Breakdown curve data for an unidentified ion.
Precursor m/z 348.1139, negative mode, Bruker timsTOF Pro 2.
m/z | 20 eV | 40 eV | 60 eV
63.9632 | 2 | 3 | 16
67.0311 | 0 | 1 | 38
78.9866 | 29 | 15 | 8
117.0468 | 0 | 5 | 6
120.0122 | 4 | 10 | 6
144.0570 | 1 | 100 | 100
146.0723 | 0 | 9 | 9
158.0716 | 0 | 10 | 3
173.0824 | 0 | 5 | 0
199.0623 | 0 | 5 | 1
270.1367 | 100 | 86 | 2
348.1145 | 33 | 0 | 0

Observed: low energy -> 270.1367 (C14H16N5O-) base peak; high energy -> 144.0570 (C8H6N3-) base peak.
Give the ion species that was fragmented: [M-H]-. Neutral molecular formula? C15H19N5O3S. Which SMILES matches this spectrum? CS(=O)(=O)N1CCCC1C(=O)NCc1ccnc(-n2cccn2)c1.
